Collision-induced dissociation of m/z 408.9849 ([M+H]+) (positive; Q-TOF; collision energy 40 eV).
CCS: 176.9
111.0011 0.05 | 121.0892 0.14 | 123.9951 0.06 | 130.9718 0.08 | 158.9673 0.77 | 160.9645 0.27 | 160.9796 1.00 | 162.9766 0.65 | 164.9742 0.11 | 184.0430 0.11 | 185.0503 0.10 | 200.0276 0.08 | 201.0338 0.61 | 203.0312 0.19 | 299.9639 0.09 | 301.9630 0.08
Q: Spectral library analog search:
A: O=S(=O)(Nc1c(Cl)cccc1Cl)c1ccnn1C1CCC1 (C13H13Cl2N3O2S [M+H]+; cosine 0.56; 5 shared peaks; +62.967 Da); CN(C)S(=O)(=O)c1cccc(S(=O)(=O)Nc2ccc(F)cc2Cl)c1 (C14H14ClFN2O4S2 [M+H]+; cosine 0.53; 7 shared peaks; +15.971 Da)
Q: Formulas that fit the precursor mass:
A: C14H14Cl2N2O4S2 (+1.0 ppm), C10H7ClFN6O7P (-2.5 ppm), C10H9ClF3N2O8P (+9.6 ppm); 256 CHNOPSFCl formulas within 10 ppm
Q: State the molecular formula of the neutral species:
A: C14H14Cl2N2O4S2
Q: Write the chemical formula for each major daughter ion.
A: 299.9639 C12H8Cl2NO2S+; 184.0430 C8H10NO2S+; 123.9951 C6H3ClN+
Q: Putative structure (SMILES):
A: CN(C)S(=O)(=O)c1cccc(S(=O)(=O)Nc2cc(Cl)ccc2Cl)c1
